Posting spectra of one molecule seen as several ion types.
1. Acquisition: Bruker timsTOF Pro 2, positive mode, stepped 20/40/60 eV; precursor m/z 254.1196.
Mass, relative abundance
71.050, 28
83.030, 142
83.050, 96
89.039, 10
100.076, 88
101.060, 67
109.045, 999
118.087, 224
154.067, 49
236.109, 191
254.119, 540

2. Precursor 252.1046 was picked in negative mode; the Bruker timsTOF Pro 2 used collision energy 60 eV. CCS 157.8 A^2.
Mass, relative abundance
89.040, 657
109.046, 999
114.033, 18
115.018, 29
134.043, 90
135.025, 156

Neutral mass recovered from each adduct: 253.1123 from 254.1196 as [M+H]+, 253.1119 from 252.1046 as [M-H]-.
State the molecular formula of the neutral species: C13H16FNO3. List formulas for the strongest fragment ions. from the [M-H]- precursor, 135.025 C8H4FO-; 134.043 C8H5FN-; 109.046 C7H6F-; 89.040 C7H5-. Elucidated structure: O=C(Cc1cccc(F)c1)NC1(CO)CCOC1.
